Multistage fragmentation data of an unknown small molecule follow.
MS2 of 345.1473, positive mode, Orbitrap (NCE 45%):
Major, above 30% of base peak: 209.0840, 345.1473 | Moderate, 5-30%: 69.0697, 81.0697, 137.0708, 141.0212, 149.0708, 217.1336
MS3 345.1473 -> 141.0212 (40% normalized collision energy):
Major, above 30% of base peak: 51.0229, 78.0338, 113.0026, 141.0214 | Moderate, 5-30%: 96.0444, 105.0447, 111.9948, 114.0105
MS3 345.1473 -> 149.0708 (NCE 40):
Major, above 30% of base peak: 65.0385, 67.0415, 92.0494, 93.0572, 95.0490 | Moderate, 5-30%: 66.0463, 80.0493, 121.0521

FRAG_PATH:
C18H22ClN4O+ -(C12H16N2O)-> C6H6ClN2+
C18H22ClN4O+ -(C10H13ClN2)-> C8H9N2O+
Question: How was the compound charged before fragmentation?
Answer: [M+H]+
Question: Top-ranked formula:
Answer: C18H21ClN4O
Question: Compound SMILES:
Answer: C1CN(c2ccncc2Cl)CCC1Cn1nc(C2CC2)ccc1=O
